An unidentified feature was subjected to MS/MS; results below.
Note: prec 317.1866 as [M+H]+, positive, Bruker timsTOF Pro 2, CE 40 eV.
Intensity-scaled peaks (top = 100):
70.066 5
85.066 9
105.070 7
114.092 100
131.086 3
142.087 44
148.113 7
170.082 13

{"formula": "C18H24N2O3", "smiles": "c1ccc2c(c1)CCCN(C(=O)CN1CCCCC(O)C1=O)C2"}
